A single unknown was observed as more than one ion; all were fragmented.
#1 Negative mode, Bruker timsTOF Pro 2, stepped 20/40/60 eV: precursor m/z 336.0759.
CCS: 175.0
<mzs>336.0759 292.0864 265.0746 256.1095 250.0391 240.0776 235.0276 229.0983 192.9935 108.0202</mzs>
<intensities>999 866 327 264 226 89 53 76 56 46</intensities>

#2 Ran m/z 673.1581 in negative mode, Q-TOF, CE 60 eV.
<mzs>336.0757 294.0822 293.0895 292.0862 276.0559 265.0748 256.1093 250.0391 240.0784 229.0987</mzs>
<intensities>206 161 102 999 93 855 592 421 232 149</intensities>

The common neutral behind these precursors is 337.0832 from 336.0759 as [M-H]-, 337.0827 from 673.1581 as [2M-H]-.
Top-ranked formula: C15H16ClN3O4. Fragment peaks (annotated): from the [2M-H]- precursor, 336.0757 C15H15ClN3O4-, 292.0862 C14H15ClN3O2-, 256.1093 C14H14N3O2-, 250.0391 C11H9ClN3O2-. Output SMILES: O=C(O)C(C)(C)n1cc(NC(=O)c2ccc(Cl)c(OC)c2)cn1.
